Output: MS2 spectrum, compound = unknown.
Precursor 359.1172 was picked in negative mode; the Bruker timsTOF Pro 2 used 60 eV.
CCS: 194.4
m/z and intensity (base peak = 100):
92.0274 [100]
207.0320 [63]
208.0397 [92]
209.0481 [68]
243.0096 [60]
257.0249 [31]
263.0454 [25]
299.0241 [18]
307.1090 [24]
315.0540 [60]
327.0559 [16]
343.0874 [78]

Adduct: [M-H]-
Formula: C19H21ClN2O3
Smiles: CCN(CC)C(=O)c1ccc(NC(=O)c2ccc(OC)cc2)cc1Cl
